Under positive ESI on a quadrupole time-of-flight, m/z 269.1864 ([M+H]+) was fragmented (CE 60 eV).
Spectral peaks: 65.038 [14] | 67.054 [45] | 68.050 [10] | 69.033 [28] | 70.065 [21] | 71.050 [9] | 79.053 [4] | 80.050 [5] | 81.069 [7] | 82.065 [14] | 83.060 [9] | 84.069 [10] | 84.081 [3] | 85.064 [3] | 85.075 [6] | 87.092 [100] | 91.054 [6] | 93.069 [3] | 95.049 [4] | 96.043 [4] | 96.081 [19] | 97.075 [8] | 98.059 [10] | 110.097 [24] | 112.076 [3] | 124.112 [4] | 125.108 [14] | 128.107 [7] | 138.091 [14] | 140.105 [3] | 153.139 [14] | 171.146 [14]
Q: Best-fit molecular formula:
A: C14H24N2O3
Q: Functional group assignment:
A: amide; alcohol; tertiary amine; piperazine
Q: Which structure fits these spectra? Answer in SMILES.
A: O=C(C1CCOC1)N1CCN(C2CCCC2O)CC1
